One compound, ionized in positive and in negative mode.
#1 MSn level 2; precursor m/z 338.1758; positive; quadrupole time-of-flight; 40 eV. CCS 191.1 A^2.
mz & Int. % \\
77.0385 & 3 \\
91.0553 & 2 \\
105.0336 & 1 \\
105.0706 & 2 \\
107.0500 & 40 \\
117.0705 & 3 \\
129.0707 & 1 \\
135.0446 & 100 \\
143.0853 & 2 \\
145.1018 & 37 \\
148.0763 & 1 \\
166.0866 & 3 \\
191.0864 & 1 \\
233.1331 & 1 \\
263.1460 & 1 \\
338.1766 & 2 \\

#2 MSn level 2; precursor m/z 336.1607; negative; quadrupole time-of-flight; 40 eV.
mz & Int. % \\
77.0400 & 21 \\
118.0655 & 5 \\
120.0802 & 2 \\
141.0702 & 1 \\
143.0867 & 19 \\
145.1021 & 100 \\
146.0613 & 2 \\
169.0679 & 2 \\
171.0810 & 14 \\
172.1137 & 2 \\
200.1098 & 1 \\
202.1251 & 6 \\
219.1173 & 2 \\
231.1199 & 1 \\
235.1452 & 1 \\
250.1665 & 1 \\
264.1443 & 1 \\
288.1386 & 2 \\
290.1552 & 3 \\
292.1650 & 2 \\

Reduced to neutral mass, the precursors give 337.1685 from 338.1758 as [M+H]+, 337.1680 from 336.1607 as [M-H]-.
Formula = C21H23NO3
Fragments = from the [M-H]- precursor, 202.1251 C13H16NO-, 171.0810 C12H11O-, 145.1021 C11H13-, 143.0867 C11H11-, 77.0400 C6H5-
Smiles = C(c1ccc(C(=O)O)cc1)N(C)C(=O)Cc1ccc2c(c1)CCCC2
